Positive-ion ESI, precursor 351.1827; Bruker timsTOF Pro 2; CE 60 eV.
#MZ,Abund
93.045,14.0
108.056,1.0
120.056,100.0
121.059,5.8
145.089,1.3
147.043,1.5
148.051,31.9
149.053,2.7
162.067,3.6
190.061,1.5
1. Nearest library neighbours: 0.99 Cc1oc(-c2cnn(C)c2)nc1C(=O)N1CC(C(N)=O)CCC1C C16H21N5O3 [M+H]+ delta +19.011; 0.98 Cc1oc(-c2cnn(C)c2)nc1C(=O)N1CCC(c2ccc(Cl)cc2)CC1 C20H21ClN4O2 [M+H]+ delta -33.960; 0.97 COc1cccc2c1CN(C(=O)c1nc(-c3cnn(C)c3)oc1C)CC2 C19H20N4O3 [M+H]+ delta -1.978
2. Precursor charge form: [M+H]+
3. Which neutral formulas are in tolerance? C14H27ClF4N2O (+1.8 ppm), C20H22N4O2 (+3.3 ppm), C10H20F2N10O2 (+4.4 ppm), C20H30OS2 (+4.6 ppm); 43 CHNOPSFCl formulas within 10 ppm
4. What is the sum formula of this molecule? C20H22N4O2
5. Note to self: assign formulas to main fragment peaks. 162.067 C8H8N3O+; 148.051 C7H6N3O+; 120.056 C6H6N3+; 93.045 C5H5N2+
6. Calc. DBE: 12
7. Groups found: amide; benzene ring; pyrazole
8. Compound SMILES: Cc1ccc2c(c1C)N(C(=O)c1nc(-c3cnn(C)c3)oc1C)CCC2
